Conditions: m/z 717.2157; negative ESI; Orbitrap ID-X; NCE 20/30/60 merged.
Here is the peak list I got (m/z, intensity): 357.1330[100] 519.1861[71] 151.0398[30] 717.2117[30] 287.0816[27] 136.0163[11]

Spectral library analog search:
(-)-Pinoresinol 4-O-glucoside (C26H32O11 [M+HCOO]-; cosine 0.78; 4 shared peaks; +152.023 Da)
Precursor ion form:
[M+Cl]-
What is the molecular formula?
C32H42O16
What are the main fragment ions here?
519.1861 C26H31O11-; 151.0398 C8H7O3-
So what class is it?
Lignans, neolignans and related compounds / Lignan glycosides
NP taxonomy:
Shikimates and Phenylpropanoids > Lignans
Output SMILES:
COc1cc(C2OCC3C(c4ccc(OC5OC(CO)C(O)C(O)C5O)c(OC)c4)OCC23)ccc1OC1OC(CO)C(O)C(O)C1O
What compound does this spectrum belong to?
Pinoresinol diglucoside
